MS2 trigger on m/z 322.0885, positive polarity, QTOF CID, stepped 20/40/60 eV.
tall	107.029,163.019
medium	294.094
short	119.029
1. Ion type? [M+H-NH3]+
2. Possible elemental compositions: C19H15FN2O3 (+3.3 ppm), C17H17F3N2S (+3.9 ppm), C12H23F4O2PS (-4.4 ppm); 82 CHNOPSFCl formulas within 10 ppm
3. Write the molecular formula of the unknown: C19H15FN2O3
4. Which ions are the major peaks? 294.094 C18H13FNO2+; 163.019 C9H4FO2+; 107.029 C7H4F+
5. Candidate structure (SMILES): NC(=O)C1Cc2ccccc2CN1C(=O)c1cc2cc(F)ccc2o1
